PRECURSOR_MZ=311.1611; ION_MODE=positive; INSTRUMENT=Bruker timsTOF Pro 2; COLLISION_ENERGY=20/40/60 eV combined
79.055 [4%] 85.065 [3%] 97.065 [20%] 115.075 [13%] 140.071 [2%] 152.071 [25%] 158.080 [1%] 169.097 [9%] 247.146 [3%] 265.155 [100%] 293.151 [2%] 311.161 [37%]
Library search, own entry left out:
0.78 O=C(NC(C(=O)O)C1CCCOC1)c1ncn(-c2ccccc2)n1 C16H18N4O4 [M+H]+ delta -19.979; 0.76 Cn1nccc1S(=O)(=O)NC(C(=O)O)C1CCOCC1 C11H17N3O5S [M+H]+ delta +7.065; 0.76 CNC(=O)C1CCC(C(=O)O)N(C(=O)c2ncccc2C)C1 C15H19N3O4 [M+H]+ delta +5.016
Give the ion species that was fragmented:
[M+H]+
Neutral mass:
310.1529
MolecularFormula:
C15H22N2O5
What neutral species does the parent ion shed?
CH2O2 (formic acid (or H2O + CO)) to 265.155
Functional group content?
carboxylic acid, amide
Compound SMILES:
CC(C)(C)c1cc(C(=O)NC(C(=O)O)C2CCCOC2)no1
